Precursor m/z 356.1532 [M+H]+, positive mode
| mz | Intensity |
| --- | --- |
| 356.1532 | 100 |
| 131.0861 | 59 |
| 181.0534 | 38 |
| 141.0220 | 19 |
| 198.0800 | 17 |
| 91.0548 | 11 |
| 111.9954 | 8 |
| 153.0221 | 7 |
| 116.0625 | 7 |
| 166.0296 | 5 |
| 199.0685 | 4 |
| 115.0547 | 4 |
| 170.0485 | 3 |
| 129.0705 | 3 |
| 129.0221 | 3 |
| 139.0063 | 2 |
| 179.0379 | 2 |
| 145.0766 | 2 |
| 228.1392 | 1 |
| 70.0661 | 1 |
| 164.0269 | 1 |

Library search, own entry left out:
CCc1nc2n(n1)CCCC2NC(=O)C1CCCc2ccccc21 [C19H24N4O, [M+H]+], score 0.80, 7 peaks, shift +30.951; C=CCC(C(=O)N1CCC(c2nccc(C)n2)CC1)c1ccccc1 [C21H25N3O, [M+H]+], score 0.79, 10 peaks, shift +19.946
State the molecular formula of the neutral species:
C20H22ClN3O
Precursor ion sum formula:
C20H23ClN3O+
Candidate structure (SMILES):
O=C(Cc1ccc2c(c1)CCC2)NC1CCN(c2ncccc2Cl)C1
Substance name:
N-[1-(3-chloropyridin-2-yl)pyrrolidin-3-yl]-2-(2,3-dihydro-1H-inden-5-yl)acetamide
MS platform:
Bruker timsTOF Pro 2
Collision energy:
20/40/60 eV combined
Collision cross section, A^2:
188.7
